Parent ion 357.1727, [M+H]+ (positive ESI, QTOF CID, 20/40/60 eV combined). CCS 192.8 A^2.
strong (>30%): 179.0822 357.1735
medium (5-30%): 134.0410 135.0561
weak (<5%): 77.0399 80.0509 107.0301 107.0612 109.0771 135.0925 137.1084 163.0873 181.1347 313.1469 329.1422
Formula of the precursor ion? C19H22FN4O2+. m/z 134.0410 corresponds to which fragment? C8H5FN+. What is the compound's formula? C19H21FN4O2. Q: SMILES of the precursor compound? CCn1nc2c(c1C(=O)NCc1ccc(C#N)cc1F)CC(C)OC2C.
